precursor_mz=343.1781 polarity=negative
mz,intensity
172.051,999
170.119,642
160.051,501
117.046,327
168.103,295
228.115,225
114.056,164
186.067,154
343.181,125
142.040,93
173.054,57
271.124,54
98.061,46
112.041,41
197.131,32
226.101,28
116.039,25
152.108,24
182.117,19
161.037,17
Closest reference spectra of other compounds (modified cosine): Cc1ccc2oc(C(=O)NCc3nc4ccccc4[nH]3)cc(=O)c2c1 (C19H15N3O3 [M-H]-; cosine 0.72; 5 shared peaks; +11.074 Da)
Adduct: [M-H]-
Which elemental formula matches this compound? C18H24N4O3
Predicted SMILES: CCC(CO)NC(=O)C1CCCN(C(=O)c2ccc3[nH]ncc3c2)C1
Which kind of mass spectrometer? Bruker timsTOF Pro 2
Energy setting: 40 eV
CCS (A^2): 177.8
